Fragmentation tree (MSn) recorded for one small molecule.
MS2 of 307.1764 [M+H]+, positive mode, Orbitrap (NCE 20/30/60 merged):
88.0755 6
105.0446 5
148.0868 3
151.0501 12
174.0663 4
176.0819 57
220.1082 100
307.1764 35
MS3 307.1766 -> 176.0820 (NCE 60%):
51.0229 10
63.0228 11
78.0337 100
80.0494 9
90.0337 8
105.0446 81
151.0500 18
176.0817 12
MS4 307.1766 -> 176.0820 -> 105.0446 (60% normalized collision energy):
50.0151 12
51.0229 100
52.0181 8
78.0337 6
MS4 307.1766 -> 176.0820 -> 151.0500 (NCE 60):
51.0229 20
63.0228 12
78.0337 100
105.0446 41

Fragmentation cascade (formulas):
C15H23N4O3+ -(C6H13NO2)-> C9H10N3O+ -(C3H5NO)-> C6H5N2+
- What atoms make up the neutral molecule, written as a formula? C15H22N4O3
- Translate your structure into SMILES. Cc1nc(N2CCOCC2)ccc1NC(=O)N1CC(CO)C1
